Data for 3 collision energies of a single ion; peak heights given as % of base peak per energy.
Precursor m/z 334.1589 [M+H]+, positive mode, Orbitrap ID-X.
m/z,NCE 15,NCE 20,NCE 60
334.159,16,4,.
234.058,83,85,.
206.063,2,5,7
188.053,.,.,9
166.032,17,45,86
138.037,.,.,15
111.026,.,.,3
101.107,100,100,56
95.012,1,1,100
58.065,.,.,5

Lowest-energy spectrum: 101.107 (C5H13N2+) on top. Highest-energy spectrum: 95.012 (C5H3O2+) on top.
{"formula": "C17H23N3O2S", "name": "N-{4,5-dimethyl-3-[(4-methylpiperazin-1-yl)methyl]thiophen-2-yl}furan-2-carboxamide", "smiles": "s1c(C)c(C)c(CN2CCN(C)CC2)c1NC(=O)c1ccco1"}
